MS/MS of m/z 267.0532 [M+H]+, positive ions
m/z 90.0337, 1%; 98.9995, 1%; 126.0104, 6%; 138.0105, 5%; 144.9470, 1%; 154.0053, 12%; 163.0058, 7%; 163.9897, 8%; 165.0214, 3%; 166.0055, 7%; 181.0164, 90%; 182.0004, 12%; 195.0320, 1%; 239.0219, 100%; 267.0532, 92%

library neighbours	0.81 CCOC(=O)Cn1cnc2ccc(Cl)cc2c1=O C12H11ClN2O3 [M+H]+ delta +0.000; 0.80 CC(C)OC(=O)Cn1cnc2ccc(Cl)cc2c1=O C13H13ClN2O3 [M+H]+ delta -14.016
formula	C12H11ClN2O3
fragments	239.0219 C10H8ClN2O3+; 181.0164 C8H6ClN2O+; 163.9897 C8H3ClNO+
neutral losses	C2H4 (ethylene) to 239.0219
groups	ester; benzene ring; pyrimidine; aryl chloride
name	ethyl 2-(7-chloro-4-oxo-3,4-dihydroquinazolin-3-yl)acetate
smiles	c1nc2cc(Cl)ccc2c(=O)n1CC(=O)OCC
instrument	Orbitrap ID-X
collision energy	merged NCE 20/30/60
